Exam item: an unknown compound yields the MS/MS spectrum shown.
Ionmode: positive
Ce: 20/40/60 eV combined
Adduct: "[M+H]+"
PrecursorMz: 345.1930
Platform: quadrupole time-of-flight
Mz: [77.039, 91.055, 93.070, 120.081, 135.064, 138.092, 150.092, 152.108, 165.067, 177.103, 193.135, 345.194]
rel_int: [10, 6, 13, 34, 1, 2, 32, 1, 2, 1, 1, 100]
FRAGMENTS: 150.092 C9H12NO+; 120.081 C8H10N+; 91.055 C7H7+; 77.039 C6H5+
FORMULA: C18H24N4O3
RDBE: 9
SMILES: C1OCC2CN(Cc3ncc(C)c(OC)c3C)CC12c1nnc(C)o1
